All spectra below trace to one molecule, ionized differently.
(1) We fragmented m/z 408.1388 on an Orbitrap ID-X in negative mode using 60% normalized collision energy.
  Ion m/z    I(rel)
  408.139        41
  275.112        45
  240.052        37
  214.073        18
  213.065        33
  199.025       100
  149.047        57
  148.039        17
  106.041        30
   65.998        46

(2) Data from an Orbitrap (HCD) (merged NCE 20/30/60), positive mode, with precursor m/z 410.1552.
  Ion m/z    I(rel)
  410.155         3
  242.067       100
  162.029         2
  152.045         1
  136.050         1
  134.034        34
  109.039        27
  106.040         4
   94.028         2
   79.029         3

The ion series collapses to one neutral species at 409.1461 from 408.1388 as [M-H]-; 409.1479 from 410.1552 as [M+H]+.
- What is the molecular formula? C17H18F3N7O2
- Major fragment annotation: from the [M+H]+ precursor, 242.067 C11H8N5O2+; 134.034 C6H4N3O+; 109.039 C5H5N2O+; 106.040 C5H4N3+
- Top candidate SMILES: Cc1c(C(=O)N2CCN(CC(F)(F)F)CC2)cnn1-c1nn2cccc2c(=O)[nH]1
